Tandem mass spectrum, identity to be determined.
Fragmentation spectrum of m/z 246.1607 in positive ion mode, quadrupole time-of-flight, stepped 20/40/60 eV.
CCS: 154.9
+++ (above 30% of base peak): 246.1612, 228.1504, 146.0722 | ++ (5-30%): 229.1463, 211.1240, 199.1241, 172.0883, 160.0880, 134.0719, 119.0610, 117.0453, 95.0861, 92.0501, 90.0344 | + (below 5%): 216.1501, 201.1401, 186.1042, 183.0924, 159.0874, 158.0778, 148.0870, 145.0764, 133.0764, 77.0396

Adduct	[M+H]+
Formula	C14H19N3O
Smiles	C(#N)c1ccc(C)nc1N1CCCCC(CO)C1
